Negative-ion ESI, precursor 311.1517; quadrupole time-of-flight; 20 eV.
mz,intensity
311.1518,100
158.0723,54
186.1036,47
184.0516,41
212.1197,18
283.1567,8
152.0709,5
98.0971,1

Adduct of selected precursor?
[M-H]-
Ion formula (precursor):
C17H19N4O2-
Assigned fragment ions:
283.1567 C16H19N4O-; 184.0516 C10H6N3O-; 158.0723 C9H8N3-; 152.0709 C8H10NO2-
Write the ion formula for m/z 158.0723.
C9H8N3-
Neutral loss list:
CO (carbon monoxide) to 283.1567
Empirical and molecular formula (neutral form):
C17H20N4O2
2D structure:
C=C(C)CN(CC)C(=O)C(=O)Nc1cccc(-n2ccnc2)c1
